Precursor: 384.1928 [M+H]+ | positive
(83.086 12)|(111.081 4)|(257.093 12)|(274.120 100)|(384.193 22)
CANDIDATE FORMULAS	C14H31ClN5O3P (+0.6 ppm), C19H30FN3S2 (-2.6 ppm), C21H25N3O4 (+2.7 ppm), C11H29N9O2S2 (-7.9 ppm), C18H27ClFN5O (-8.6 ppm); 66 CHNOPSFCl formulas within 10 ppm
FORMULA	C21H25N3O4
FRAGMENTS	274.120 C14H16N3O3+; 257.093 C14H13N2O3+; 111.081 C7H11O+; 83.086 C6H11+
NAME	N-[1-(1,3-dioxo-2,3-dihydro-1H-isoindole-5-carbonyl)piperidin-4-yl]cyclohexanecarboxamide
SMILES	O=C(c1ccc2c(c1)C(=O)NC2=O)N1CCC(NC(=O)C2CCCCC2)CC1
INSTRUMENT	Bruker timsTOF Pro 2
COLLISION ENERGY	20 eV
CCS	194.0
